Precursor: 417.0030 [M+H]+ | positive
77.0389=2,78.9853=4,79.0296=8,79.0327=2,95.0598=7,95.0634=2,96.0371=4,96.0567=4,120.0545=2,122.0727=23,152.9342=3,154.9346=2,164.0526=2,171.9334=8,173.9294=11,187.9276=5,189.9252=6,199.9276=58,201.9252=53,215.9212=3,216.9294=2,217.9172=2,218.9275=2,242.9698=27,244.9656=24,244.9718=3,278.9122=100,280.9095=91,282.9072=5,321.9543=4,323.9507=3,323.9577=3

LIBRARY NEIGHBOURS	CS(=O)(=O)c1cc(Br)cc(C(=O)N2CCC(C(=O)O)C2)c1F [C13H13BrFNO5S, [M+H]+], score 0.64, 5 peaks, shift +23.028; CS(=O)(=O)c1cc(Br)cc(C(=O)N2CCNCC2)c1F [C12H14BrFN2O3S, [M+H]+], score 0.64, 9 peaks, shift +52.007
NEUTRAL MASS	415.9954
FORMULA	C14H14BrFN4O3S
SMILES	CS(=O)(=O)c1cc(Br)cc(C(=O)NCCNc2cnccn2)c1F
INSTRUMENT	Bruker timsTOF Pro 2
COLLISION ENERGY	60 eV
CCS	192.4
